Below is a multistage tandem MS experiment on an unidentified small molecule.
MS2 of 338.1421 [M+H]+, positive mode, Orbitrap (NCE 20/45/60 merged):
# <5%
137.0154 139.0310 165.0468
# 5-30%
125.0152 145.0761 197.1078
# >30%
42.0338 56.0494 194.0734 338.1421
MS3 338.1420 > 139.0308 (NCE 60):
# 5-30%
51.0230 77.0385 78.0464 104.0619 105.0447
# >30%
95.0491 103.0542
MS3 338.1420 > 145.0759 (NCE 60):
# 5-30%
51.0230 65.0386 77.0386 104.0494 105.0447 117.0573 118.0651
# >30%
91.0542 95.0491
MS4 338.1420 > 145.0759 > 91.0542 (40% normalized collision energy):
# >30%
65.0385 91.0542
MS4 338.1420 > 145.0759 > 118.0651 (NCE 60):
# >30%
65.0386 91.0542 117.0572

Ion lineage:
C20H21ClN3+ -(C12H13N3)-> C8H8Cl+
C20H21ClN3+ -(C11H12ClN)-> C9H9N2+ -(C2H2N2)-> C7H7+
C20H21ClN3+ -(C11H12ClN)-> C9H9N2+ -(CHN)-> C8H8N+
What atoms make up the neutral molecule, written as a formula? C20H20ClN3
Output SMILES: Clc1ccc(C2(c3ccc(-c4cn[nH]c4)cc3)CCNCC2)cc1
